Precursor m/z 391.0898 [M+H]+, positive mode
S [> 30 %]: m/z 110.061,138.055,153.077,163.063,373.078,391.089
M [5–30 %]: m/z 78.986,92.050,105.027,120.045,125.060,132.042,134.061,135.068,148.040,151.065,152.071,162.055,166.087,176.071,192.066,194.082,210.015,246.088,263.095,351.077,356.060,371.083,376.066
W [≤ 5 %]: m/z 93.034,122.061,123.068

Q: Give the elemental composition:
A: C14H16F2N4O5S
Q: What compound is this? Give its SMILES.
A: COc1ccc(NC(=O)Cn2nc(C(F)F)c(S(C)(=O)=O)n2)cc1OC
Q: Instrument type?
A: Bruker timsTOF Pro 2
Q: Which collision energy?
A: 20/40/60 eV combined
